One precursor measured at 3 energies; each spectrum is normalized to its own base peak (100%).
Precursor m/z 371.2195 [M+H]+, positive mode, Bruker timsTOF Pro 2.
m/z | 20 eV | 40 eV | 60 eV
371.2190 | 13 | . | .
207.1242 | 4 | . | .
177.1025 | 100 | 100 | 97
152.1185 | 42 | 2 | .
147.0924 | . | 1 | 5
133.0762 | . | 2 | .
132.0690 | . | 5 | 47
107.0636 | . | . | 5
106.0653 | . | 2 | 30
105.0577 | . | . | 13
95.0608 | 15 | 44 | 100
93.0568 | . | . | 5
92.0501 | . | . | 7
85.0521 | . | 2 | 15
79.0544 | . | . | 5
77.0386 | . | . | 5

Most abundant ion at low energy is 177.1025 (C10H13N2O+); at high energy it is 95.0608 (C5H7N2+).
1. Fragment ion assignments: 177.1025 C10H13N2O+; 152.1185 C8H14N3+; 132.0690 C8H8N2+; 105.0577 C7H7N+; 95.0608 C5H7N2+
2. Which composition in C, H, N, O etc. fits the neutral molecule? C19H26N6O2
3. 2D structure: Cn1ccnc1CN(C(=O)NCc1ccc(N2CCOCC2)nc1)C1CC1
4. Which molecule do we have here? 3-cyclopropyl-3-[(1-methyl-1H-imidazol-2-yl)methyl]-1-{[6-(morpholin-4-yl)pyridin-3-yl]methyl}urea
